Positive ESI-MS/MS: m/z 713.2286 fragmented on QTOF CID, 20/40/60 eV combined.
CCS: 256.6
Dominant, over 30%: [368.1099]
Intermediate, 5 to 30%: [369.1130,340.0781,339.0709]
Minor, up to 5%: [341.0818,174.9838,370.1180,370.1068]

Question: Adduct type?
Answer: [2M+Na]+
Question: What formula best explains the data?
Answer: C19H20FNO2S
Question: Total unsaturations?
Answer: 10
